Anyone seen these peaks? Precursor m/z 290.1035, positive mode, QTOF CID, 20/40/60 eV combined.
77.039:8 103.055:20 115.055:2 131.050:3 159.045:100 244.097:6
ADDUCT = [M+H]+
NEUTRAL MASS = 289.0950
FORMULA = C15H15NO5
FRAGMENTS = 159.045 C10H7O2+; 103.055 C8H7+; 77.039 C6H5+
DIAGNOSTIC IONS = 77.039 = phenyl
RDBE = 9
SMILES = Cc1c(C(=O)N2CCOCC2C(=O)O)oc2ccccc12
